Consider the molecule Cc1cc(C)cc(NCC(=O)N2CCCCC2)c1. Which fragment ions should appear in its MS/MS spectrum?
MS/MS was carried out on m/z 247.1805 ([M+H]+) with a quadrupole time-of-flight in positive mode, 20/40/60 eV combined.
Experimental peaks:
large (>30%): m/z 134.097 [C9H12N+]
medium (5-30%): m/z 77.039 [C6H5+] 79.055 86.097 [C5H12N+] 91.055 [C7H7+] 105.070 [C8H9+] 106.075 247.181 [C15H23N2O+]
small (<5%): m/z 103.055 [C8H7+] 107.086 [C8H11+] 119.073 [C8H9N+]
Ion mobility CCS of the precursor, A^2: 165.5
